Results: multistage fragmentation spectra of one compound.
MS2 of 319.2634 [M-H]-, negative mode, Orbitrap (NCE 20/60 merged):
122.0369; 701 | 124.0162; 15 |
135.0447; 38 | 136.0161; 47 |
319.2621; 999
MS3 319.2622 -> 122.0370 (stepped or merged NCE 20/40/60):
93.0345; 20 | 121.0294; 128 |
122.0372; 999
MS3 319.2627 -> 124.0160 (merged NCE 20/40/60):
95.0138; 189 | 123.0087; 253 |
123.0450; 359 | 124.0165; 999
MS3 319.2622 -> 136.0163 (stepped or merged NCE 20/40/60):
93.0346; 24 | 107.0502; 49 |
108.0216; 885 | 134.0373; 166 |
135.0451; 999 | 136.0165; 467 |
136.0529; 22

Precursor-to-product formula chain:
C21H35O2- -(C14H29)-> C7H6O2-
formula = C21H36O2
class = Benzenediols
np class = Polyketides / Aromatic polyketides / Catechols with side chains
smiles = c1(CCCCCCCCCCCCCCC)cccc(O)c1O
name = 3-Pentadecylcatechol
reported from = Gluta usitata
